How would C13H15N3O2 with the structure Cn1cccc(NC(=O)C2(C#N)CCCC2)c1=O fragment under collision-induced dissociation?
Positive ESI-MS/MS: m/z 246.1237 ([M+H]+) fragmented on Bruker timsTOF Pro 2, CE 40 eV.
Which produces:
135.056 999 C7H7N2O+
228.114 223 C13H14N3O+
67.054 191 C5H7+
124.063 107 C6H8N2O+
80.049 88 C5H6N+
151.051 72 C7H7N2O2+
201.103 59 C12H13N2O+
107.060 45 C6H7N2+
78.034 45 C5H4N+
94.065 44 C6H8N+
171.092 33 C11H11N2+
65.039 32 C5H5+
95.060 31 C5H7N2+
108.045 28 C6H6NO+
96.068 26 C5H8N2+
123.055 20 C6H7N2O+
